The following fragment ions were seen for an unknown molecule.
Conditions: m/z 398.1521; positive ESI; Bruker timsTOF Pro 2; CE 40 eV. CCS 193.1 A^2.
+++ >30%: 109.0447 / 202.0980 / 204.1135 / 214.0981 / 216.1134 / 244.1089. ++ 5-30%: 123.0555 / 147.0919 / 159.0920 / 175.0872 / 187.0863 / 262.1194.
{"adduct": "[M+H]+", "neutral_mass": "397.1438", "precursor_ion": "C21H21FN3O4+", "fragments": "216.1134 C12H14N3O+; 204.1135 C11H14N3O+; 202.0980 C11H12N3O+; 187.0863 C11H11N2O+; 159.0920 C10H11N2+; 147.0919 C9H11N2+; 109.0447 C7H6F+", "diagnostic_ions": "109.0447 = fluorobenzyl", "formula": "C21H20FN3O4", "rdbe": "13", "groups": "ester; amide; benzene ring; pyrazole; aryl fluoride", "name": "[(1,5-dimethyl-3-oxo-2-phenyl-2,3-dihydro-1H-pyrazol-4-yl)carbamoyl]methyl 2-(2-fluorophenyl)acetate", "smiles": "Cc1c(NC(=O)COC(=O)Cc2ccccc2F)c(=O)n(-c2ccccc2)n1C"}
